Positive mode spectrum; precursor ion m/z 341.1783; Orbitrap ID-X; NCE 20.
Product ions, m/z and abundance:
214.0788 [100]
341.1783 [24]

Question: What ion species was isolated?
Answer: [M+H]+
Question: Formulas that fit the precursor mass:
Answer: C16H22F2N4O2 (-0.2 ppm), C9H22F2N10S (-2.2 ppm), C13H23F3N4O3 (-3.5 ppm); 22 CHNOPSFCl formulas within 5 ppm
Question: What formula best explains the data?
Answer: C16H22F2N4O2
Question: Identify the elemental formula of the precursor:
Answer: C16H23F2N4O2+
Question: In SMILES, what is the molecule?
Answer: CC1CC(C(F)F)n2ncc(C(=O)N3CCOC4CCCC43)c2N1
